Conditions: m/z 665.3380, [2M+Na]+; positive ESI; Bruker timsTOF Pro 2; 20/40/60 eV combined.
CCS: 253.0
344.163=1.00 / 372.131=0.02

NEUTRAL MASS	321.1740
FORMULA	C18H24FNO3
RDBE	7
